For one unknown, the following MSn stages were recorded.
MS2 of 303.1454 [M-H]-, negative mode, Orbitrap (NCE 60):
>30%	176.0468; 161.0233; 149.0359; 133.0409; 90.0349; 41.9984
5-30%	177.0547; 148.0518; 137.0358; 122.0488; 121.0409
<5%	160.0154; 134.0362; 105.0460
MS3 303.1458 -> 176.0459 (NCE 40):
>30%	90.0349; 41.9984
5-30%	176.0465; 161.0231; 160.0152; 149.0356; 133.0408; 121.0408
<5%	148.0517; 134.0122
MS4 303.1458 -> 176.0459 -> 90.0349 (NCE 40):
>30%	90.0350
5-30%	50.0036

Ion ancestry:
C15H19N4O3- -(C7H13NO)-> C8H6N3O2- -(C2H2N2O2)-> C6H4N-
Molecular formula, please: C15H20N4O3. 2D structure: CC1CCN(C(=O)C(=O)N2CCc3c(nc[nH]c3=O)C2)CC1.
